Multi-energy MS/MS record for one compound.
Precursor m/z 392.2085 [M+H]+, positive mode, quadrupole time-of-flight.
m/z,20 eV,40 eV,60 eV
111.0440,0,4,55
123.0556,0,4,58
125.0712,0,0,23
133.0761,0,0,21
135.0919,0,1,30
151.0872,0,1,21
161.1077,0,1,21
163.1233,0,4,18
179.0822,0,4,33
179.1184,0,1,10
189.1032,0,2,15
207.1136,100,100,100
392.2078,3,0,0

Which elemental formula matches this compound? C22H25N5O2
Resolved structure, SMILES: CCn1ccnc1C1OCCCC1C(=O)Nc1cc(C)nc(-c2ccccc2)n1
